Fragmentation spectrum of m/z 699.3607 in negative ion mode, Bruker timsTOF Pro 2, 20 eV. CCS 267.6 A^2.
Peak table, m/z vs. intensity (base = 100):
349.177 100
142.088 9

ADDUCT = [2M-H]-
FORMULA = C18H26N2O5
SMILES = COc1ccc(OC)c(CCNC(=O)N2CCC(C)C(C(=O)O)C2)c1
